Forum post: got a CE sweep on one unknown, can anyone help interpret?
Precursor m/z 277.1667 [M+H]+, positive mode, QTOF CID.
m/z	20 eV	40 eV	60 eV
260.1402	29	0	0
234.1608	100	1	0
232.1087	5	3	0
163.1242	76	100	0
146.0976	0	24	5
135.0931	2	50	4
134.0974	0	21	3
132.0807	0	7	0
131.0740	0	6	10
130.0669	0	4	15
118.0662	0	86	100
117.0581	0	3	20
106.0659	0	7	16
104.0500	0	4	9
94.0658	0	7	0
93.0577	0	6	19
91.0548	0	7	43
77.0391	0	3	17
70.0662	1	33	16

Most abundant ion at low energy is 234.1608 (C13H20N3O+); at high energy it is 118.0662 (C8H8N+).
Fragments	260.1402 C14H18N3O2+; 234.1608 C13H20N3O+; 163.1242 C10H15N2+; 146.0976 C10H12N+; 135.0931 C8H11N2+; 134.0974 C9H12N+; 130.0669 C9H8N+; 118.0662 C8H8N+
Formula	C14H20N4O2
Smiles	CC(NC(N)=O)C(=O)N1CCC(Nc2ccccc2)C1
